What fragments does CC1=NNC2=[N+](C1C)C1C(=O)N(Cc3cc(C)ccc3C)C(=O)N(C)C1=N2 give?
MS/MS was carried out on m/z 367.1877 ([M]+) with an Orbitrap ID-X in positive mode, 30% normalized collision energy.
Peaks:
LESS ABUNDANT (5-30%): 208.0832 165.0774 220.0833 249.1097
ABUNDANT (>30%): 261.1096 119.0857 326.1615
